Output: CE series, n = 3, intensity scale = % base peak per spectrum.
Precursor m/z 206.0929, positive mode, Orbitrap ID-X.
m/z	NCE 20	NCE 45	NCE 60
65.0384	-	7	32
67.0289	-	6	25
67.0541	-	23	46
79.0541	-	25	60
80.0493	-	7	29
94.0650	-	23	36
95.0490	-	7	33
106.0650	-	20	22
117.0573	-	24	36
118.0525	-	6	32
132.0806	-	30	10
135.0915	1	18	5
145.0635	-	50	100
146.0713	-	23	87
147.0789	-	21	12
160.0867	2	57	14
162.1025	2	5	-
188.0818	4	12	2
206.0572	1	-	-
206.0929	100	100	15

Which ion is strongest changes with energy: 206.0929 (C10H12N3O2+) at the low end, 145.0635 (C8H7N3+) at the high end.
Ion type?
[M+H]+
Product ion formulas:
188.0818 C10H10N3O+, 160.0867 C9H10N3+, 147.0789 C8H9N3+, 146.0713 C8H8N3+, 145.0635 C8H7N3+
What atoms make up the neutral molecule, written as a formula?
C10H11N3O2
Report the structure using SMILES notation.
CC(C)c1ccnc2cc(C(=O)O)nn12
